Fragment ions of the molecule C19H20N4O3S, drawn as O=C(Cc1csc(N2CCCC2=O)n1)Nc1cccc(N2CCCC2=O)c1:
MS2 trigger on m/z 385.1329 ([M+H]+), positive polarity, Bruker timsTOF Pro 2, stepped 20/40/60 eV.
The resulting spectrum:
109.0764, 5
120.0684, 8 <C7H8N2+>
121.0761, 8 <C7H9N2+>
137.0711, 8
153.0487, 27 <C7H9N2S+>
159.0923, 6 <C10H11N2+>
177.1030, 100 <C10H13N2O+>
181.0438, 90 <C8H9N2OS+>
183.0422, 6
209.0388, 76
211.0360, 5
385.1338, 83 <C19H21N4O3S+>
CCS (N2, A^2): 190.5
